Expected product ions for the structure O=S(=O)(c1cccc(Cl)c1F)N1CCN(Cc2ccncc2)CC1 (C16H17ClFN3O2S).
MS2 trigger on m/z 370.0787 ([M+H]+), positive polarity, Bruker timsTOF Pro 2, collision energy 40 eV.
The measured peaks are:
**MAJOR, over 30%** 135.0922
**MODERATE, 5 to 30%** 291.0372 97.0765 92.0499 80.0502
**MINOR, up to 5%** 177.1263 176.1187 133.0766 121.0765 106.0654 93.0572 83.0613
